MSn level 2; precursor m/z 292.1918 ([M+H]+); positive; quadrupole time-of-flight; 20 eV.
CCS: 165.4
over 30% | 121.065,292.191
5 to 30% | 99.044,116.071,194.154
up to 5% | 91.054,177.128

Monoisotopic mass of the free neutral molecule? 291.1834
Assign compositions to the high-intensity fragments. 194.154 C12H20NO+, 177.128 C12H17O+, 121.065 C8H9O+, 116.071 C5H10NO2+, 99.044 C5H7O2+, 91.054 C7H7+
Neutral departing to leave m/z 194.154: C5H6O2
Characteristic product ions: 91.054 = benzyl/tropylium
Candidate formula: C17H25NO3
Compute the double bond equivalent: 6
SMILES: COc1ccccc1CC(NC(=O)C1CCOC1)C(C)C
